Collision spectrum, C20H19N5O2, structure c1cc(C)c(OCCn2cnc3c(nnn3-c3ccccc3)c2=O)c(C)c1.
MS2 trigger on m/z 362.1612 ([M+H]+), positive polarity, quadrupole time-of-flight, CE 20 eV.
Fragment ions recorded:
strong (>30%): 240.089 [C12H10N5O+] 362.162 [C20H20N5O2+]
medium (5-30%): 168.057 212.083 213.076
weak (<5%): 169.048 170.072
CCS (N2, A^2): 189.0
